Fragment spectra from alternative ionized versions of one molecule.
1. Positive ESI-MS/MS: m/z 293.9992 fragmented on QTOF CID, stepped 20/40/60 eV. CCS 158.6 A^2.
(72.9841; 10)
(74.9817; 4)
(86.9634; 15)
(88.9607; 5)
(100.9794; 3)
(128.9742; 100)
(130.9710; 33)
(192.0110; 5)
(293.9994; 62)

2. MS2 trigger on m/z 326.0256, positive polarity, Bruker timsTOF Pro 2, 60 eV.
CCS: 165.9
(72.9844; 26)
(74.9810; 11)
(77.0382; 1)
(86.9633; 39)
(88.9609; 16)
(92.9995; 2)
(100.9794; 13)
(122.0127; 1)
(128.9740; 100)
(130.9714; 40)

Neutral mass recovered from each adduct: 325.0181 from 293.9992 as [M+H-CH3OH]+, 325.0183 from 326.0256 as [M+H]+.
Q: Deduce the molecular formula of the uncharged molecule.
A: C14H12ClNO4S
Q: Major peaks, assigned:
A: from the [M+H-CH3OH]+ precursor, 192.0110 C9H6NO2S+; 128.9742 C5H2ClO2+; 100.9794 C4H2ClO+; 72.9841 C3H2Cl+
Q: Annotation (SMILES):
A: COC(=O)c1c(NC(=O)c2ccoc2Cl)sc2c1CCC2
Q: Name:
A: methyl 2-(2-chlorofuran-3-amido)-4H,5H,6H-cyclopenta[b]thiophene-3-carboxylate
